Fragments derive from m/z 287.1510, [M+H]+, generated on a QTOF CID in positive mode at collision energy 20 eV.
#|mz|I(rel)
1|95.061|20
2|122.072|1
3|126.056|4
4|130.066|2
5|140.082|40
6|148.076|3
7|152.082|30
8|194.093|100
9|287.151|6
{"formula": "C15H18N4O2", "smiles": "CC(C(=O)NCCC(=O)Nc1ccccc1)n1cccn1", "name": "N-[2-(phenylcarbamoyl)ethyl]-2-(1H-pyrazol-1-yl)propanamide"}
